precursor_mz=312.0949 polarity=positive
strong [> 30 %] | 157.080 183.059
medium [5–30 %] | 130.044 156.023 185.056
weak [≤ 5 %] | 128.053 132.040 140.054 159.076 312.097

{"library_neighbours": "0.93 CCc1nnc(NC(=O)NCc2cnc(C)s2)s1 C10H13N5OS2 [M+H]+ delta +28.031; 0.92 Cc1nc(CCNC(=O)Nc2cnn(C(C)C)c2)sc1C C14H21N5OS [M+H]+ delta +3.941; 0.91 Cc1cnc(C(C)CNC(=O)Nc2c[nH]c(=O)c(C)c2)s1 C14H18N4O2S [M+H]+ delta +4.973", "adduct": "[M+H]+", "neutral_mass": "311.0875", "candidate_formulas": "C12H17N5OS2 (+0.6 ppm), C16H16ClF2NO (-3.9 ppm), C11H14ClN7O2 (-6.8 ppm), C13H17ClF3NO2 (-7.6 ppm), C9H18ClF4N3S (+9.7 ppm); 51 CHNOPSFCl formulas within 10 ppm", "formula": "C12H17N5OS2", "precursor_ion": "C12H18N5OS2+", "fragments": "183.059 C8H11N2OS+, 157.080 C7H13N2S+, 156.023 C5H6N3OS+, 140.054 C7H10NS+, 130.044 C4H8N3S+, 128.053 C6H10NS+", "groups": "urea; thiazole", "smiles": "n1cc(C)sc1C(C)CNC(=O)Nc1nnc(CC)s1", "instrument": "Bruker timsTOF Pro 2", "collision_energy": "20 eV", "ccs": "171.5"}
